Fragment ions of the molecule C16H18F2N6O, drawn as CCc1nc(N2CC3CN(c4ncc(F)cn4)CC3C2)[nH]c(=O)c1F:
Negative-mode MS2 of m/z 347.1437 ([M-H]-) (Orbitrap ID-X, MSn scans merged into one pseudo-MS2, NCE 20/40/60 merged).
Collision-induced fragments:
67.030:12;105.046:10;152.063:31;182.073:25;194.073:25;220.089:23;347.143:100
